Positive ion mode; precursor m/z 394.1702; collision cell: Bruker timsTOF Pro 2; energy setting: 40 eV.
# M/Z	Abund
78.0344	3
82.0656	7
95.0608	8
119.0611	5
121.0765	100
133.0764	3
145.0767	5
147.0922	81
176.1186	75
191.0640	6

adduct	[M+H]+
neutral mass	393.1623
formula	C21H23N5OS
fragments	176.1186 C10H14N3+, 147.0922 C9H11N2+, 121.0765 C7H9N2+
smiles	O=C(CN1CCN(c2ccccn2)CC1)Nc1nc(Cc2ccccc2)cs1
name	N-(4-benzyl-1,3-thiazol-2-yl)-2-[4-(pyridin-2-yl)piperazin-1-yl]acetamide
